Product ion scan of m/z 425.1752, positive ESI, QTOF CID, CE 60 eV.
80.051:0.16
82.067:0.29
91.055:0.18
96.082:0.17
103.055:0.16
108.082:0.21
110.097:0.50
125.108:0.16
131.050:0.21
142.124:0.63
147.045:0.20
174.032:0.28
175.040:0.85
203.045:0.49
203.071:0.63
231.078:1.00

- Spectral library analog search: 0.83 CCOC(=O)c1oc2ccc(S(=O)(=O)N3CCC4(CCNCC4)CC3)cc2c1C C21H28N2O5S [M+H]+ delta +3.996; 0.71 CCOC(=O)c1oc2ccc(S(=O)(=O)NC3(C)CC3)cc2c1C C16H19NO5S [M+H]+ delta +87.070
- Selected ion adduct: [M+H]+
- Which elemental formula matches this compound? C20H28N2O6S
- Assign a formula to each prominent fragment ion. 203.071 C12H11O3+; 175.040 C10H7O3+; 147.045 C9H7O2+; 142.124 C8H16NO+; 131.050 C9H7O+; 110.097 C7H12N+; 108.082 C7H10N+; 82.067 C5H8N+
- Tentative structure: CCOC(=O)c1oc2ccc(S(=O)(=O)NCC3(COC)CCNCC3)cc2c1C
